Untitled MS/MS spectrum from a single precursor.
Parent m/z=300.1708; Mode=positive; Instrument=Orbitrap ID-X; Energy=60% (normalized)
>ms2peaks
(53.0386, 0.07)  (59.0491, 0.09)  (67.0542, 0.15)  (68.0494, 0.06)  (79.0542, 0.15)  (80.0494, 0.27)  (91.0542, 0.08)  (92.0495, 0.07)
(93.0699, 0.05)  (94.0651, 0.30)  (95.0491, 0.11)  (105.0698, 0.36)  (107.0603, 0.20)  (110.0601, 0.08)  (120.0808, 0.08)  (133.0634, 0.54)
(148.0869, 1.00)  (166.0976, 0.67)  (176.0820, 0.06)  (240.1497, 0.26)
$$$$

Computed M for [M+H]+: 300.1708 - 1.0073 = 299.1635
With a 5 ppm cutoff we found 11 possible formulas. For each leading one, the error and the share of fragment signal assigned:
C8H23FN7O2P +0.1 ppm, 27%
C17H21N3O2 +0.5 ppm, 100%
C10H21N9S -1.8 ppm, 73%
C14H22FN3O3 -3.3 ppm, 93%
C12H22ClN7 +3.3 ppm, 74%
Record: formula C17H21N3O2; mass accuracy +0.5 ppm; RDBE 9; chosen by fragment support.
Candidate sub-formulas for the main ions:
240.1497 C15H18N3+, loss of C2H4O2
166.0976 C8H12N3O+, loss of C9H10O
148.0869 C8H10N3+, loss of C9H12O2
133.0634 C7H7N3+, loss of C10H15O2
107.0603 C6H7N2+, loss of C11H15NO2
105.0698 C8H9+, loss of C9H13N3O2
95.0491 C6H7O+, loss of C11H15N3O
79.0542 C6H7+, loss of C11H15N3O2
67.0542 C5H7+, loss of C12H15N3O2
Fragment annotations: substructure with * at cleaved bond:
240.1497 *C1CCc2nnc(Cc3ccccc3C)n2CC1
166.0976 *C(=O)C1CCc2nnc(*)n2CC1
148.0869 *Cc1nnc2n1CCC(*)CC2
133.0634 *c1nnc2n1CCC(*)CC2
Record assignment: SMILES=COC(=O)C1CCc2nnc(Cc3ccccc3C)n2CC1; formula=C17H21N3O2
